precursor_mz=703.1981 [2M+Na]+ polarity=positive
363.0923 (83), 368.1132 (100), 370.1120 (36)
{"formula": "C16H15F3N2O3", "instrument": "Bruker timsTOF Pro 2", "collision_energy": "40 eV", "ccs": "259.7"}
